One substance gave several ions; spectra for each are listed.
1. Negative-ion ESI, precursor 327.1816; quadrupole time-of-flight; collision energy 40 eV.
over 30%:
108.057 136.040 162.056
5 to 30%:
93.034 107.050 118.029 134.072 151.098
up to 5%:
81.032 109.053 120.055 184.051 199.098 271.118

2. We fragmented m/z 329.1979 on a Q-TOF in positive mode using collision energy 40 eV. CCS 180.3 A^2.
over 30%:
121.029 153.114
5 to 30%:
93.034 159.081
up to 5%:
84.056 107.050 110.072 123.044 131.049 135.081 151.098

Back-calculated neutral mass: 328.1889 from 327.1816 as [M-H]-, 328.1906 from 329.1979 as [M+H]+.
Formula	C18H24N4O2
Fragments	from the [M+H]+ precursor, 159.081 C11H11O+; 153.114 C7H13N4+; 121.029 C7H5O2+; 110.072 C5H8N3+; 93.034 C6H5O+
Smiles	CCC(C)Oc1ccccc1C(=O)N1CCN(c2ncc[nH]2)CC1
